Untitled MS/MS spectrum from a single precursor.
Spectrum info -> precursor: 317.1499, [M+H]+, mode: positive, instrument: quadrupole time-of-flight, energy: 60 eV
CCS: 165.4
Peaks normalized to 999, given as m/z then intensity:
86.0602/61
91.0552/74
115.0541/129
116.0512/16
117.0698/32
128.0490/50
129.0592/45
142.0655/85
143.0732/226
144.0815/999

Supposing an [M+H]+ ion, M works out to 317.1499 - 1.0073 = 316.1426 Da.
Accurate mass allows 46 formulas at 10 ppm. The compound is C17H20N2O4 (+1.0 ppm, 9 rings plus double bonds).
What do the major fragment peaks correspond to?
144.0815 C10H10N+, loss of C7H11NO4
143.0732 C10H9N+, loss of C7H12NO4
142.0655 C10H8N+, loss of C7H13NO4
129.0592 C9H7N+, loss of C8H14NO4
128.0490 C9H6N+, loss of C8H15NO4
115.0541 C9H7+, loss of C8H14N2O4
86.0602 C4H8NO+, loss of C13H13NO3
Annotation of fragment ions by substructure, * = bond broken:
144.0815 *Cc1c[nH]c2c(C)cccc12
143.0732 *Cc1c[nH]c2c(C)cccc12
142.0655 *Cc1c[nH]c2c(C)cccc12
129.0592 *c1c[nH]c2c(C)cccc12
Annotated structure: 4-[3-(7-methyl-1H-indol-3-yl)propanoyl]morpholine-2-carboxylic acid (C17H20N2O4), Cc1cccc2c(CCC(=O)N3CCOC(C(=O)O)C3)c[nH]c12
